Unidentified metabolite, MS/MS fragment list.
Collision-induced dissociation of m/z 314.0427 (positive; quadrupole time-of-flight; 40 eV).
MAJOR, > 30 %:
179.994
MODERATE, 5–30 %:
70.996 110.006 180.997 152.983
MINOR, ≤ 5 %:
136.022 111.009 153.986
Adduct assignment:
[M+H]+
Calculate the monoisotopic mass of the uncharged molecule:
313.0344
Which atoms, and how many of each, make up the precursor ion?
C15H12N3OS2+
Write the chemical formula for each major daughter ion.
179.994 C8H6NS2+
m/z 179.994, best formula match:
C8H6NS2+
For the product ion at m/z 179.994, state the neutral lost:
C7H6N2O
What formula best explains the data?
C15H11N3OS2
Calc. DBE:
12
Groups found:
nitrile, pyridine, thiophene, thiazole
2D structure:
N#Cc1c(C)ccn(Cc2csc(-c3ccsc3)n2)c1=O
